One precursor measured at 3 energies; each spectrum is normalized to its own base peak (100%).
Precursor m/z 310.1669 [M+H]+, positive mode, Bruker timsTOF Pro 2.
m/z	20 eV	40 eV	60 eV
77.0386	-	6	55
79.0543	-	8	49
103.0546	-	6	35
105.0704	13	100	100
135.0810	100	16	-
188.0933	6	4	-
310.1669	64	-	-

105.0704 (C8H9+) becomes the base peak at high energy, while 135.0810 (C9H11O+) holds that role at low energy.
{"fragments": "135.0810 C9H11O+; 105.0704 C8H9+; 103.0546 C8H7+; 79.0543 C6H7+; 77.0386 C6H5+", "formula": "C17H19N5O", "smiles": "COc1c(C)cccc1CNc1ncnc2c1ncn2C1CC1"}
